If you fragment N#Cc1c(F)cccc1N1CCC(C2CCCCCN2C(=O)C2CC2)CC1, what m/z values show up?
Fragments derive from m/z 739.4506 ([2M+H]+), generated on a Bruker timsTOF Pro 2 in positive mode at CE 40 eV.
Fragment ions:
|mass/charge|rel_int|assignment|
|-----|-----|-----|
|166.1604|2|C11H20N+|
|302.2027|12|C18H25FN3+|
|370.2293|100|C22H29FN3O+|
CCS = 254.4
